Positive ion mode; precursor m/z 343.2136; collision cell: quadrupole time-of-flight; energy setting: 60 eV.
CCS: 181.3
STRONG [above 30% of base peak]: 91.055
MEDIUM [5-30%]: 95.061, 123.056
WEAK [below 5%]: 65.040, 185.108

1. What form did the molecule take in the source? [M+H]+
2. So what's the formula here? C19H26N4O2
3. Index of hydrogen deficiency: 9
4. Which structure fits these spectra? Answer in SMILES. Cc1cc(CC(=O)NCC2CN(Cc3ccccc3)CCCO2)n[nH]1
5. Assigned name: N-[(4-benzyl-1,4-oxazepan-2-yl)methyl]-2-(5-methyl-1H-pyrazol-3-yl)acetamide
